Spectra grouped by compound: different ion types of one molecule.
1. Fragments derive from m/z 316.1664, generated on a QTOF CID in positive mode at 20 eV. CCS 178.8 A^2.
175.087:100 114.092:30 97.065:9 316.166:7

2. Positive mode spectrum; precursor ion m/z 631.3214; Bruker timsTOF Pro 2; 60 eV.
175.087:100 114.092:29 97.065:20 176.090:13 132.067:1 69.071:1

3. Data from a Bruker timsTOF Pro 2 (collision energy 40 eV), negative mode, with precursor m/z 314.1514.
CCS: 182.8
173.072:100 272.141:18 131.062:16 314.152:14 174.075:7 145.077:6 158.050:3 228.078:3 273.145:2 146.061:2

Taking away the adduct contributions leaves 315.1591 from 316.1664 as [M+H]+; 315.1571 from 631.3214 as [2M+H]+; 315.1587 from 314.1514 as [M-H]-.
1. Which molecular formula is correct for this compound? C17H21N3O3
2. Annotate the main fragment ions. from the [M+H]+ precursor, 175.087 C10H11N2O+, 114.092 C6H12NO+, 97.065 C6H9O+
3. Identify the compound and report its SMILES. C1(C(N)C(=O)Nc2ccc(C)c(-c3ncco3)c2)CCOCC1
